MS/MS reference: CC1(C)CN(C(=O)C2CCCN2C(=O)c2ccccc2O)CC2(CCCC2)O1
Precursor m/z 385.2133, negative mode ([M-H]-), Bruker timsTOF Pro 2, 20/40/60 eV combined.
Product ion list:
93.0318 4
135.0466 3 C8H7O2-
144.0462 38 C9H6NO-
144.0820 3 C10H10N-
145.0561 4
145.0881 3
150.0906 3
162.0556 7 C9H8NO2-
170.0622 11 C11H8NO-
172.0790 3 C11H10NO-
188.0691 11
385.2130 100 C22H29N2O4-
CCS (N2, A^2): 197.0
